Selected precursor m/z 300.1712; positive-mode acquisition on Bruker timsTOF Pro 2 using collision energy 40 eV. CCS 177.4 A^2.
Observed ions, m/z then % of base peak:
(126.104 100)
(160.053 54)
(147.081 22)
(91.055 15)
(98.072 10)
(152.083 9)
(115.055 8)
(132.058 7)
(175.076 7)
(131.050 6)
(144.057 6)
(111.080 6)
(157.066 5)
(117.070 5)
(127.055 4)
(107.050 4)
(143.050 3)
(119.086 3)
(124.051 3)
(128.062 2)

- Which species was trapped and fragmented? [M+H]+
- If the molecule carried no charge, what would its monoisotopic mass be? 299.1634
- Calculated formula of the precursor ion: C17H22N3O2+
- Top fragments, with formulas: 160.053 C8H6N3O+; 147.081 C10H11O+; 126.104 C6H12N3+; 98.072 C4H8N3+; 91.055 C7H7+
- m/z 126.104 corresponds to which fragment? C6H12N3+
- Which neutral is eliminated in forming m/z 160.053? C9H16O
- Notable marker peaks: 91.055 = benzyl/tropylium
- Which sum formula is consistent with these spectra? C17H21N3O2
- Functional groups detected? amide; methoxy; benzene ring; pyrazole
- Compound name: rac-(1R,2R)-N-(3-ethyl-1-methyl-1H-pyrazol-5-yl)-2-(2-methoxyphenyl)cyclopropane-1-carboxamide
- Report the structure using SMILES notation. c1c(CC)nn(C)c1NC(=O)C1CC1c1ccccc1OC
